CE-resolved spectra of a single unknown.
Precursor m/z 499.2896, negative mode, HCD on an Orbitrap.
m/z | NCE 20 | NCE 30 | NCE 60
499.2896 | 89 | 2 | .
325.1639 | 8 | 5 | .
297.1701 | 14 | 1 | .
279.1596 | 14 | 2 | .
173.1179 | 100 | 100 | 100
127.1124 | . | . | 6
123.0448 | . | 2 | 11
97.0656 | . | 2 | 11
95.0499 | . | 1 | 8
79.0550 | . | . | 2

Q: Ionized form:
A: [M-H]-
Q: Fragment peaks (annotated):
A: 297.1701 C16H25O5-, 279.1596 C16H23O4-, 173.1179 C9H17O3-, 123.0448 C7H7O2-, 97.0656 C6H9O-
Q: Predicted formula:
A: C26H44O9
Q: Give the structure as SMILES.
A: CC(=CC(=O)OCCCCCCCCC(=O)O)CC1OCC(CC2OC2C(C)C(C)O)C(O)C1O
Q: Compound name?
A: Mupirocin
Q: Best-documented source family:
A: Pseudomonadaceae
